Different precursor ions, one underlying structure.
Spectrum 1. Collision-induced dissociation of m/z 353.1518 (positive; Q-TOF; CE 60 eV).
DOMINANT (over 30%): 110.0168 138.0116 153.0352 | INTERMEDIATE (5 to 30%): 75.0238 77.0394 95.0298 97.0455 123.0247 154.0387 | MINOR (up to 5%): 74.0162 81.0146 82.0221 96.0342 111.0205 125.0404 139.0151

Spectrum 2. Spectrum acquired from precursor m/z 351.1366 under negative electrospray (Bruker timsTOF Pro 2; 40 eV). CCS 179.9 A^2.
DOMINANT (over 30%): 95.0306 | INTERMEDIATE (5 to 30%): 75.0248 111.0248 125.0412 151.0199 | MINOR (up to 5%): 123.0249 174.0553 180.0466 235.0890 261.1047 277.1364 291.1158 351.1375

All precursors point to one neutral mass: 352.1445 from 353.1518 as [M+H]+, 352.1439 from 351.1366 as [M-H]-.
Which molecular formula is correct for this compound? C17H21FN2O5. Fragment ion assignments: from the [M+H]+ precursor, 153.0352 C8H6FO2+, 138.0116 C7H3FO2+, 110.0168 C6H3FO+, 97.0455 C6H6F+, 95.0298 C6H4F+. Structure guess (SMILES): COc1cccc(F)c1C(=O)N1CCN(C2(C(=O)O)CCOC2)CC1.
